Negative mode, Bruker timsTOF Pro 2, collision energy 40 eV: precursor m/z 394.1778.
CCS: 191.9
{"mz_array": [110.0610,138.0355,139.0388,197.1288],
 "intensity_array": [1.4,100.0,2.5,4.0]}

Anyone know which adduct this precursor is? [M+HCOO]-. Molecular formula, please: C18H24FN3O3. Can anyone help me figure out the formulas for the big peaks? 197.1288 C10H17N2O2-; 138.0355 C7H5FNO-. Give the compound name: 4-fluoro-N-{3-[3-(morpholin-4-yl)pyrrolidin-1-yl]-3-oxopropyl}benzamide. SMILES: O=C(NCCC(=O)N1CCC(N2CCOCC2)C1)c1ccc(F)cc1.
